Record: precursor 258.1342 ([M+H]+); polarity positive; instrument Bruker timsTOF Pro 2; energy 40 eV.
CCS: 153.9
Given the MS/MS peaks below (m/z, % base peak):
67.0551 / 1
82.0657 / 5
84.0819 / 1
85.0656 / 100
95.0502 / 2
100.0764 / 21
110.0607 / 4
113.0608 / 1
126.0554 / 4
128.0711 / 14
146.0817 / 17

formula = C12H19NO5
smiles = O=C(N1CCCC(O)(C(=O)O)C1)C1(C)CCCO1
